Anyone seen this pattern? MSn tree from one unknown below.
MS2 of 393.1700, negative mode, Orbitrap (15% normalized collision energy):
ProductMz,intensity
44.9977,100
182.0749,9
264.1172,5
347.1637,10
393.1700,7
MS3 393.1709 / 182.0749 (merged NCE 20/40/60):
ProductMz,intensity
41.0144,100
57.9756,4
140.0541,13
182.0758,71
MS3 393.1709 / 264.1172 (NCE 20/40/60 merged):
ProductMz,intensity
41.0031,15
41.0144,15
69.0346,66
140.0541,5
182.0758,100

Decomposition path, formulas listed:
C17H25N6O3S-, minus C9H13N3O3 gives C8H12N3S-
C17H25N6O3S-, minus C4H7N3O2 gives C13H18N3OS-
1. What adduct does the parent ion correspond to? [M+HCOO]-
2. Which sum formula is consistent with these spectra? C16H24N6OS
3. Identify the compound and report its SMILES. Cn1ncnc1C1(O)CCN(c2nc(C3CCCCC3)ns2)CC1
